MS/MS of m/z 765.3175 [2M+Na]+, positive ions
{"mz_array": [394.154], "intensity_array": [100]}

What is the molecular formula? C20H22FN3O3. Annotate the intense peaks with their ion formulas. 394.154 C20H22FN3NaO3+. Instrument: Bruker timsTOF Pro 2. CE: 40 eV. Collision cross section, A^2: 255.9.
